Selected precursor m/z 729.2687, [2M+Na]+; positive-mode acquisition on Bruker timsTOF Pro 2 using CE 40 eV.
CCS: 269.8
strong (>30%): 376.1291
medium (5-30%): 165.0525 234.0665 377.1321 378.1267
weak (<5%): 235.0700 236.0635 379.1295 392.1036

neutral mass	353.1394
formula	C18H24ClNO4
precursor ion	C36H48Cl2N2NaO8+
fragments	234.0665 C11H14ClNNaO+, 165.0525 C7H10NaO3+
rdbe	7
smiles	c1ccc(Cl)c(OC2CCN(C(=O)CC(C)(C)CC(=O)O)CC2)c1
name	5-[4-(2-chlorophenoxy)piperidin-1-yl]-3,3-dimethyl-5-oxopentanoic acid
